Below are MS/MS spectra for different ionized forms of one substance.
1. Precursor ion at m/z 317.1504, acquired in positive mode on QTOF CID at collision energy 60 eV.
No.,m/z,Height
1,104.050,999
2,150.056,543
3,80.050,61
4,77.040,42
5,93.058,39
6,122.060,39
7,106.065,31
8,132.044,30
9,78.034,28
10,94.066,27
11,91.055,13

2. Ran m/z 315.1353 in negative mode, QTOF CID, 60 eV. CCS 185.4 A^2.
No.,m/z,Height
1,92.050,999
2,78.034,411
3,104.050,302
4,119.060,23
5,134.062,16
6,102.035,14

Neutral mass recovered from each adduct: 316.1431 from 317.1504 as [M+H]+, 316.1426 from 315.1353 as [M-H]-.
FORMULA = C17H20N2O4
FRAGMENTS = from the [M-H]- precursor, 104.050 C7H6N-, 92.050 C6H6N-, 78.034 C5H4N-
SMILES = O=C(O)C(Cc1ccncc1)NC(=O)C12CC1COC21CCC1
